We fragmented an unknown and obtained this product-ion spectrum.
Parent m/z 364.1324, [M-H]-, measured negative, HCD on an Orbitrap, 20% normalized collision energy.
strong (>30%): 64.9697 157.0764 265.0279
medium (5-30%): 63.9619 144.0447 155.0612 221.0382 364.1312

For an [M-H]- ion, the uncharged species has mass 364.1324 + 1.0073 = 365.1397 Da.
Searched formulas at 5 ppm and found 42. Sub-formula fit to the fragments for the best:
C17H23N3O4S -3.4 ppm, 100%
C15H17F2N7O2 -4.1 ppm, 80%
C9H25ClFN7O3S -4.2 ppm, 94%
The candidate C17H23N3O4S wins on explained fragment intensity; error -3.4 ppm, RDBE 8.
Proposed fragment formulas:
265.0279 C11H9N2O4S-, loss of C6H13N
221.0382 C10H9N2O2S-, loss of C7H13NO2
157.0764 C10H9N2-, loss of C7H13NO4S
64.9697 HO2S-, loss of C17H21N3O2
63.9619 O2S-, loss of C17H22N3O2
Explained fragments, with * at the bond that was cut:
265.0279 *S(=O)(=O)NC(Cc1c[nH]c2ccccc12)C(=O)O
221.0382 *C(Cc1c[nH]c2ccccc12)NS(*)(=O)=O
157.0764 *NC(*)Cc1c[nH]c2ccccc12
Assigned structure CC1CCN(S(=O)(=O)NC(Cc2c[nH]c3ccccc23)C(=O)O)CC1; molecular formula C17H23N3O4S.
